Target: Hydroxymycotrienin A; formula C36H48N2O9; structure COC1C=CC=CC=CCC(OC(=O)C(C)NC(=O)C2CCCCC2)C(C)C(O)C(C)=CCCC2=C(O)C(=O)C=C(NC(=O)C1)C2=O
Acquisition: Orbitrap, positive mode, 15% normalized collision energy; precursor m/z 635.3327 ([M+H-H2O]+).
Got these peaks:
**s (above 30% of base peak)** 200.128 [C10H18NO3+] / 404.185 [C25H26NO4+] / 436.211 [C26H30NO5+]
**w (below 5%)** 90.055 [C3H8NO2+] / 182.118 [C10H16NO2+] / 376.191 [C24H26NO3+] / 386.175 [C25H24NO3+] / 418.201 [C26H28NO4+] / 635.331 [C36H47N2O8+]
